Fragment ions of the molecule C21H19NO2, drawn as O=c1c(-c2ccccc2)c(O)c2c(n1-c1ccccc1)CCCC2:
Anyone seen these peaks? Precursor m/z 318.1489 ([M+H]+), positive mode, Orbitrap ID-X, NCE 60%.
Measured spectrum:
91.054 12
141.069 11
196.075 13 C13H10NO+
197.096 13
200.107 13 C13H14NO+
224.107 11 C15H14NO+
290.117 11 C19H16NO2+
318.149 100 C21H20NO2+
